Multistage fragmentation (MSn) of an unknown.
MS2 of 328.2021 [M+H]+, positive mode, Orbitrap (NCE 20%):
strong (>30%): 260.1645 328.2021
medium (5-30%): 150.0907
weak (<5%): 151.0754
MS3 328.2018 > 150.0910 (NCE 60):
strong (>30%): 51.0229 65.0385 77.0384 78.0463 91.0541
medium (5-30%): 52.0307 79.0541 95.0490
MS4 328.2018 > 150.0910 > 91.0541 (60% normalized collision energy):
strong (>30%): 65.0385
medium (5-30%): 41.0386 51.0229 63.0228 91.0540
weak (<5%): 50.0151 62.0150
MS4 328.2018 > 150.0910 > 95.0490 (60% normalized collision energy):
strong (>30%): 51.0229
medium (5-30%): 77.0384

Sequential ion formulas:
C19H26N3O2+ -(C10H14N2O)-> C9H12NO+ -(C2H5NO)-> C7H7+
C19H26N3O2+ -(C10H14N2O)-> C9H12NO+ -(C3H5N)-> C6H7O+
1. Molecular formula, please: C19H25N3O2
2. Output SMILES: COc1cc(CN2C3CCC2CC(n2cccn2)C3)cc(OC)c1
